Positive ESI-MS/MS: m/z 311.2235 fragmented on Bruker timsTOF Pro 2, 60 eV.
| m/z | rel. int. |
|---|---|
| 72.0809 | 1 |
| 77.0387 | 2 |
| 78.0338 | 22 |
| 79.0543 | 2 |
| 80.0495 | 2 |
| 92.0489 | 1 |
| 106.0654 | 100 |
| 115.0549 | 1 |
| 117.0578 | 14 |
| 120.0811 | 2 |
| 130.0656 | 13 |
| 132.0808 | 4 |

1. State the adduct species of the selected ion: [M+H]+
2. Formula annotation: C19H26N4
3. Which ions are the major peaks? 132.0808 C9H10N+, 130.0656 C9H8N+, 117.0578 C8H7N+, 106.0654 C7H8N+, 78.0338 C5H4N+
4. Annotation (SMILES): N1(C)CCC(CN(C)C(C)c2ccccn2)C1c1cccnc1
